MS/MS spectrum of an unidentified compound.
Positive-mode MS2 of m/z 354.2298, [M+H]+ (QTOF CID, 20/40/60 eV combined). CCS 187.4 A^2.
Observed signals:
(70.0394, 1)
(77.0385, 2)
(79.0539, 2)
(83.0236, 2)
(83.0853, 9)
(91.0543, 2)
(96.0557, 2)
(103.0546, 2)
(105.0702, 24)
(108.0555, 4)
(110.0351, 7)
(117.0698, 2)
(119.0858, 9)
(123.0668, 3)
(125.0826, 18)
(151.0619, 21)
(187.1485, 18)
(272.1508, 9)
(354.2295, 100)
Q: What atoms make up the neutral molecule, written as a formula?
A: C20H27N5O
Q: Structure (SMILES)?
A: O=C(NCCc1ccc(C2CCCCC2)cc1)N1CCn2ncnc2C1
Q: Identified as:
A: N-[2-(4-cyclohexylphenyl)ethyl]-5H,6H,7H,8H-[1,2,4]triazolo[1,5-a]pyrazine-7-carboxamide
